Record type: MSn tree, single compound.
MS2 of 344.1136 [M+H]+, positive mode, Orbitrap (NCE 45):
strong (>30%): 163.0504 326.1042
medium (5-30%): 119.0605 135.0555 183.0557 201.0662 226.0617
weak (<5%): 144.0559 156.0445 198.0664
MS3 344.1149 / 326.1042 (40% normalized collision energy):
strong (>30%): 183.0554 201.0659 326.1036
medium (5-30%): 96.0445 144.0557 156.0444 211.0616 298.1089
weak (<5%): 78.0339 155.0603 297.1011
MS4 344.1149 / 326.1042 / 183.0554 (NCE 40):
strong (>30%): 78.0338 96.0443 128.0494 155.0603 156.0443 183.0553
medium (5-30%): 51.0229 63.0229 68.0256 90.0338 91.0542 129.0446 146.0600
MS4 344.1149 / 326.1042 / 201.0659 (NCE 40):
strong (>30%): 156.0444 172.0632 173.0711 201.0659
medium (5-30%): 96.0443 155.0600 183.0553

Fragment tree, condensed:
C19H14N5O2+, minus H2O gives C19H12N5O+, minus C8H5N3 gives C11H7N2O+
Chemical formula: C19H13N5O2. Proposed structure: O=C(Nc1ccc2nc(-c3ccco3)[nH]c2c1)c1cccn2ccnc12.
